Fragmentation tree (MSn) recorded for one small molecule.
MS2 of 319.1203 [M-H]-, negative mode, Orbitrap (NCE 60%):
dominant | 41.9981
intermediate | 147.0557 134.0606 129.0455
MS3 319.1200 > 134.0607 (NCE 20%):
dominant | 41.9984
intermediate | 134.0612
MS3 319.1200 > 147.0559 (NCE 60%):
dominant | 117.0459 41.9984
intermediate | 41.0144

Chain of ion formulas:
C18H15N4O2- -(C10H7N3O)-> C8H8NO-
1. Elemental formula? C18H16N4O2
2. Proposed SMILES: NC(=O)c1cccc(CCNC(=O)c2ccc3nccnc3c2)c1
